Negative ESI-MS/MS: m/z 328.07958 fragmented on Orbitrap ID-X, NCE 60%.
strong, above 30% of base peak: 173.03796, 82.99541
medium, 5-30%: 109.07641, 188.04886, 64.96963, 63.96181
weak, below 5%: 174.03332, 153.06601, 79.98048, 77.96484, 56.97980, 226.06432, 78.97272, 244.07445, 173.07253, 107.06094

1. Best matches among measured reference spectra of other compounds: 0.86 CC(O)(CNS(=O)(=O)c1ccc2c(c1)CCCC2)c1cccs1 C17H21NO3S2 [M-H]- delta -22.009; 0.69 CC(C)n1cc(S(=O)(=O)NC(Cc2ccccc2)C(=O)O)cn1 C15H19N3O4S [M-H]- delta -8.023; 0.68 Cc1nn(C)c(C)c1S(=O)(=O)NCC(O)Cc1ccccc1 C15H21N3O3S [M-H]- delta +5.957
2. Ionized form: [M-H]-
3. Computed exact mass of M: 329.0868
4. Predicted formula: C13H19N3O3S2
5. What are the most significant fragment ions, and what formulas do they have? 82.99541 C4H3S-; 64.96963 HO2S-; 63.96181 O2S-
6. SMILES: Cn1nc(C)c(S(=O)(=O)NCC(C)(O)c2cccs2)c1C
